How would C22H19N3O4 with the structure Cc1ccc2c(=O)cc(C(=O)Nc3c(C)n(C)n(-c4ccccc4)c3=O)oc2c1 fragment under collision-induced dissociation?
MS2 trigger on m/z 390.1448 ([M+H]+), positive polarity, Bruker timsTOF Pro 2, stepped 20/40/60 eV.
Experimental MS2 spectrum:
77.0388 2
103.0546 53
115.0548 26
131.0496 10
143.0612 4
159.0446 19
187.0398 29
269.0927 3
290.0820 7
372.1354 32
390.1456 100
Ion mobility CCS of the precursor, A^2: 199.5
